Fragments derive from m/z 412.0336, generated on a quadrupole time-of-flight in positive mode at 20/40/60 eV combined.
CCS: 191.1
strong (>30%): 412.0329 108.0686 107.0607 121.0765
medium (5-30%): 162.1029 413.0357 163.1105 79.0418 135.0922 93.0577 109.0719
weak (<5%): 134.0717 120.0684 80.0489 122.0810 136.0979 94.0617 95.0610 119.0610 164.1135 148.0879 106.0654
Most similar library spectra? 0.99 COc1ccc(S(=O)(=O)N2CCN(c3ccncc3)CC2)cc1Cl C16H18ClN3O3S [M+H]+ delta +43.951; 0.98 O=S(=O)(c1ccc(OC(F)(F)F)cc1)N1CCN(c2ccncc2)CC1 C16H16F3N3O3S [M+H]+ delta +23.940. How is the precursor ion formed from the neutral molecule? [M+H]+. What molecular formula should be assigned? C16H18BrN3O3S. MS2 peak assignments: 162.1029 C9H12N3+, 135.0922 C8H11N2+, 134.0717 C7H8N3+, 121.0765 C7H9N2+, 120.0684 C7H8N2+, 108.0686 C6H8N2+, 107.0607 C6H7N2+, 79.0418 C5H5N+. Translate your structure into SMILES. COc1ccc(S(=O)(=O)N2CCN(c3ccncc3)CC2)cc1Br.
